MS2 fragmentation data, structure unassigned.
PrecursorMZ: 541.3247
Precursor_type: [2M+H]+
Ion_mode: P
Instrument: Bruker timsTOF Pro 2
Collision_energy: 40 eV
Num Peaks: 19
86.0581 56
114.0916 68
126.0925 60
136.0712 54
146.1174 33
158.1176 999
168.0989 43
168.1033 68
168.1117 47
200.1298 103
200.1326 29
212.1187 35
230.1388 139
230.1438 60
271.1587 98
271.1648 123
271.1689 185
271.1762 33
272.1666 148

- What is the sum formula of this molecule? C13H22N2O4
- SMILES: COCC1CC(OC)CN1C(=O)C1CN(C(C)=O)C1
